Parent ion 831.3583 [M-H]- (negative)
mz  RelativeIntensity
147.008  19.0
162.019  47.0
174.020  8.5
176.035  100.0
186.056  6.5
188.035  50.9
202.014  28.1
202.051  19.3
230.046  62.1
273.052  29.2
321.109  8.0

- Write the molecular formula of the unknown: C43H48N10O8
- Fragmentation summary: 273.052 C13H9N2O5-
- What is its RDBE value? 25
- Tentative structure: C1(=O)CCC(N2C(=O)c3cccc(OCC(=O)NCCCCN4CCN(c5ccc(Nc6ncc7c(C)c(C(C)=O)c(=O)n(C8CCCC8)c7n6)nc5)CC4)c3C2=O)C(=O)N1
- Chemical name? BSJ-03-204
- Instrument: Orbitrap ID-X
- Energy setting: NCE 60%
